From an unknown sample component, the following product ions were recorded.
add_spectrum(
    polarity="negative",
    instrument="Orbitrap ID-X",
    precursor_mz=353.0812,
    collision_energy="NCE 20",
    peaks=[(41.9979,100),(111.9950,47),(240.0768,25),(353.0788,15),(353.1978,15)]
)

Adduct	[M-H]-
Fragments	240.0768 C13H10N3O2-; 41.9979 CNO-
Formula	C18H15ClN4O2
Smiles	O=C(NCCNC(=O)c1cccnc1Cl)c1ccc2ccccc2n1
